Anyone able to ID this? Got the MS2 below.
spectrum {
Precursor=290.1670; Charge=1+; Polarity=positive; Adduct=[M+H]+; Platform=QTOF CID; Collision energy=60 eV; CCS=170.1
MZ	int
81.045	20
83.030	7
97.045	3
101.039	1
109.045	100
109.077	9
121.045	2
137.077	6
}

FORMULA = C16H20FN3O
SMILES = CCn1ccnc1CNC(=O)C(C)(C)c1ccc(F)cc1
